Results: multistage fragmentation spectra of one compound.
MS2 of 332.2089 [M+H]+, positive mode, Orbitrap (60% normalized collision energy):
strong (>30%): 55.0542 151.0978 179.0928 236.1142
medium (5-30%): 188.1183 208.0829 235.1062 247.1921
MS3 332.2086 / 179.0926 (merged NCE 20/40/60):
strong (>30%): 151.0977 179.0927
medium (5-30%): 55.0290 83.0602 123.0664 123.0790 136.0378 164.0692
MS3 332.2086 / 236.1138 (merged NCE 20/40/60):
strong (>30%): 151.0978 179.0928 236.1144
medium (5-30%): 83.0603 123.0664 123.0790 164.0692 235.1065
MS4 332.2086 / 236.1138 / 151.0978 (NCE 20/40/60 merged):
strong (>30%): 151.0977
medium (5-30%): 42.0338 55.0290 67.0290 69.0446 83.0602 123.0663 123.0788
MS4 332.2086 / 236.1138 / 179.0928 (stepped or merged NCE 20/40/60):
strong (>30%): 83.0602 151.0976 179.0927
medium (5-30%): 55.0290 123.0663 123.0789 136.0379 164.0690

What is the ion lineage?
C17H26N5O2+, minus C9H15NO gives C8H11N4O+
C17H26N5O2+, minus C7H12 gives C10H14N5O2+, minus C3H3NO2 gives C7H11N4+
C17H26N5O2+, minus C7H12 gives C10H14N5O2+, minus C2H3NO gives C8H11N4O+
Formula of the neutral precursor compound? C17H25N5O2
Which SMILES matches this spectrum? CC1CCC(N2CCCn3c2nc2c3c(=O)n(C)c(=O)n2C)CC1
